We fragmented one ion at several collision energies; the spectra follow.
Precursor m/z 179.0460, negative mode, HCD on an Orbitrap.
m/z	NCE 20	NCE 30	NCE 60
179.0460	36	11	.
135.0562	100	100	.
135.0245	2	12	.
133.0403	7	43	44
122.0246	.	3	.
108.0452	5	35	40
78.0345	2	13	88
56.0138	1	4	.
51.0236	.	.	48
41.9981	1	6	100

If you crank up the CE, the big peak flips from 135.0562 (C7H7N2O-) to 41.9981 (CNO-).
ADDUCT	[M-H]-
FRAGMENTS	135.0562 C7H7N2O-; 133.0403 C7H5N2O-; 108.0452 C6H6NO-; 78.0345 C5H4N-; 41.9981 CNO-
FORMULA	C8H8N2O3
NAME	Nicotinuric acid
SMILES	O=C(O)CNC(=O)c1cccnc1
